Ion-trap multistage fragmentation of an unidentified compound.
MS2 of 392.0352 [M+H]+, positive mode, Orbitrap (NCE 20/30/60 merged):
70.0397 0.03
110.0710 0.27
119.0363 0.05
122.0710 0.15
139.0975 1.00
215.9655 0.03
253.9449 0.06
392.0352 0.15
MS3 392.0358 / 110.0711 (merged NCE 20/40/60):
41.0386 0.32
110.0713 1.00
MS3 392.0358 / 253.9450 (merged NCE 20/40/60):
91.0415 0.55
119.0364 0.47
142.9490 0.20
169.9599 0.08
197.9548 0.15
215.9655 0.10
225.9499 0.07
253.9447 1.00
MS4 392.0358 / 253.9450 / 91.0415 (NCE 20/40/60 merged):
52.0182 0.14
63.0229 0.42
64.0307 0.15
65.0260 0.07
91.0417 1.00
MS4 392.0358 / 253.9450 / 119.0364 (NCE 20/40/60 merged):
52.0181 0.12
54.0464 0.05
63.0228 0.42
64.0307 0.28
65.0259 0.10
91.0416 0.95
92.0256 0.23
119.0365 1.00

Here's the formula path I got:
C15H15BrN5O3+, minus C10H7BrN2O3 gives C5H8N3+
C15H15BrN5O3+, minus C6H10N4 gives C9H5BrNO3+, minus C2BrO2 gives C7H5NO+
{"formula": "C15H14BrN5O3", "name": "7-bromo-N-[(4-cyclopropyl-4H-1,2,4-triazol-3-yl)methyl]-3-oxo-3,4-dihydro-2H-1,4-benzoxazine-5-carboxamide", "smiles": "O=C1COc2cc(Br)cc(C(=O)NCc3nncn3C3CC3)c2N1"}
